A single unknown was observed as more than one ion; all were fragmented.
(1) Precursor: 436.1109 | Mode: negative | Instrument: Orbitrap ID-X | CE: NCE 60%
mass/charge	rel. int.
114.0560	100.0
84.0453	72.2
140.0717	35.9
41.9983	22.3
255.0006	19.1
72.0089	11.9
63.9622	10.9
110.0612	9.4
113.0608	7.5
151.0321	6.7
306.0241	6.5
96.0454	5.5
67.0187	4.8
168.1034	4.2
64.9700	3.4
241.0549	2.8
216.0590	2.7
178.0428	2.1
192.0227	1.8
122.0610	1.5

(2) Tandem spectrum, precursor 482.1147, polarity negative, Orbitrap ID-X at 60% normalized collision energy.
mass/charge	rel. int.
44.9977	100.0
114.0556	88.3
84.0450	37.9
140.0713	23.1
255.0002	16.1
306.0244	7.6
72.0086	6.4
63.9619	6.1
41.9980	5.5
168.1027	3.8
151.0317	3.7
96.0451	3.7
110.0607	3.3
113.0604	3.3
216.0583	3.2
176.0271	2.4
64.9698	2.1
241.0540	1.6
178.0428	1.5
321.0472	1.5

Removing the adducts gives 437.1182 from 436.1109 as [M-H]-, 437.1165 from 482.1147 as [M+HCOO]-.
Question: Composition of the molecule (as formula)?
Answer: C20H24ClN3O4S
Question: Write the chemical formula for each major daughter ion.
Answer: from the [M+HCOO]- precursor, 255.0002 C10H8ClN2O2S-; 140.0713 C7H10NO2-; 114.0556 C5H8NO2-; 84.0450 C4H6NO-; 72.0086 C2H2NO2-
Question: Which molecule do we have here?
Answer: N-{1-[5-(3-CHLOROPHENYL)-4-METHYL-1,1-DIOXIDO-3-ISOTHIAZOLYL]-4-PIPERIDINYL}TETRAHYDRO-2-FURANCARBOXAMIDE
Question: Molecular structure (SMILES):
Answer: CC1=C(c2cccc(Cl)c2)S(=O)(=O)N=C1N1CCC(NC(=O)C2CCCO2)CC1
